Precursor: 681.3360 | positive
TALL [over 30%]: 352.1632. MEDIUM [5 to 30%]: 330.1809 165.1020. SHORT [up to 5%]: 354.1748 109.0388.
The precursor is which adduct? [2M+Na]+. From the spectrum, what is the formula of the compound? C18H23N3O3. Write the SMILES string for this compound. CCC(C)n1ncc(C(=O)N2CCOc3cc(O)ccc3C2)c1C. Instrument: Bruker timsTOF Pro 2. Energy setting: 20/40/60 eV combined. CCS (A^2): 257.8.
